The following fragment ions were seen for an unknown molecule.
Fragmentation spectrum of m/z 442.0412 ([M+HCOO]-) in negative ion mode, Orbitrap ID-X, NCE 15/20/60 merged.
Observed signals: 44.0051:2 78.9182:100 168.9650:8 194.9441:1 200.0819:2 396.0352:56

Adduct [M+HCOO]- -> M = 442.0412 - 44.9982 = 397.0430 Da
Elemental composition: C19H16BrN3O2, +1.0 ppm, RDBE 13.
Observed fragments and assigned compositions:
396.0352 C19H15BrN3O2-, loss of formic acid from the adduct (CH2O2)
168.9650 C7H6Br-, loss of C13H11N3O4
78.9182 Br-, loss of C20H17N3O4; bromide
Best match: c1(=O)ccc(-c2ccc(NC(=O)Cc3ccc(Br)cc3)cc2)nn1C [C19H16BrN3O2]
